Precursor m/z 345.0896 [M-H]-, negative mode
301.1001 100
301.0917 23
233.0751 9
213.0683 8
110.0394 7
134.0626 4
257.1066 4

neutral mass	346.0965
formula	C17H15FN2O5
groups	carboxylic acid, amide, lactam, benzene ring, furan, aryl fluoride
smiles	O=C(O)c1ccc(C(=O)NC2CCCN(c3ccccc3F)C2=O)o1
name	5-{[1-(2-fluorophenyl)-2-oxopiperidin-3-yl]carbamoyl}furan-2-carboxylic acid
instrument	Bruker timsTOF Pro 2
collision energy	stepped 20/40/60 eV
ccs	187.8
